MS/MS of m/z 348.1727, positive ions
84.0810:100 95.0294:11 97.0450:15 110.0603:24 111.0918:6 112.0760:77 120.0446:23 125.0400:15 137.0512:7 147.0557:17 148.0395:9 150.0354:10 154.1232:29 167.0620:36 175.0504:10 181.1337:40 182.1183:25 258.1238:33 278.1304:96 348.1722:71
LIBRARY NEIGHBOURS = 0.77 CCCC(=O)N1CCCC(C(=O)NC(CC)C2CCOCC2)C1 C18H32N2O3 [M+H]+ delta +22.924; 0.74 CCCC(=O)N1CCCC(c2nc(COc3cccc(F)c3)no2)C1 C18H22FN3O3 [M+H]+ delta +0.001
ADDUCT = [M+H]+
CANDIDATE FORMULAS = C20H26ClNO2 (+0.6 ppm), C18H22FN3O3 (+2.6 ppm), C15H27Cl2N5 (+3.1 ppm), C10H21N9O5 (-3.3 ppm), C15H24ClF2N5 (-9.8 ppm); 52 CHNOPSFCl formulas within 10 ppm
FORMULA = C18H22FN3O3
FRAGMENTS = 278.1304 C14H17FN3O2+; 258.1238 C14H16N3O2+; 167.0620 C8H8FN2O+; 112.0760 C6H10NO+; 84.0810 C5H10N+
DIAGNOSTIC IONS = 84.0810 = tetrahydropyridinium (piperidine type)
RDBE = 9
GROUPS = amide; benzene ring; piperidine; aryl fluoride
SMILES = CCCC(=O)N1CCCC(c2nc(COc3ccccc3F)no2)C1
INSTRUMENT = Bruker timsTOF Pro 2
COLLISION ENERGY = 20/40/60 eV combined
CCS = 175.3
